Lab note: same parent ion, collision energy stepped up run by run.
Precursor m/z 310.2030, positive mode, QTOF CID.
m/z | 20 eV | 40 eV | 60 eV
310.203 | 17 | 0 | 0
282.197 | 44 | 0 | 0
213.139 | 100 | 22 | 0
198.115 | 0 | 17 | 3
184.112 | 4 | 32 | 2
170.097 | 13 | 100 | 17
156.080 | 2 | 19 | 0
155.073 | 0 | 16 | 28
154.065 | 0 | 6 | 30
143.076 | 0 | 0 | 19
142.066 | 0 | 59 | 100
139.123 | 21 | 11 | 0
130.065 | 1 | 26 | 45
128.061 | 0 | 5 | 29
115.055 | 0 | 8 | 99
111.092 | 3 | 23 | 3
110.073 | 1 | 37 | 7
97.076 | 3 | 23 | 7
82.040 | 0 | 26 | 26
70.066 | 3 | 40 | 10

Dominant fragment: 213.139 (C14H17N2+) at low energy, 142.066 (C10H8N+) at high energy.
Which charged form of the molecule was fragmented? [M+H]+. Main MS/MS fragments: 213.139 C14H17N2+; 198.115 C13H14N2+; 184.112 C13H14N+; 170.097 C12H12N+; 156.080 C11H10N+; 155.073 C11H9N+; 154.065 C11H8N+; 142.066 C10H8N+. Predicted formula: C18H23N5. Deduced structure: c1cccc2c(C3CCN(Cc4cnnn4CC)CC3)c[nH]c12.
